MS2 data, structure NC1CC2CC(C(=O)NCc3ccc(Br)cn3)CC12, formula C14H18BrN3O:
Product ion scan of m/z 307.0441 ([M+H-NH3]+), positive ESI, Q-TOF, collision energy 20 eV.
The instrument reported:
{"peakList": [[77.0398, 5, "C6H5+"], [91.0547, 6, "C7H7+"], [93.0709, 55, "C7H9+"], [121.0652, 68, "C8H9O+"], [169.9607, 17, "C6H5BrN+"], [186.9869, 77, "C6H8BrN2+"], [212.9658, 18, "C7H6BrN2O+"], [289.0343, 14, "C14H14BrN2+"], [307.0445, 100, "C14H16BrN2O+"]]}
Ion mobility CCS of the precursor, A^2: 164.3
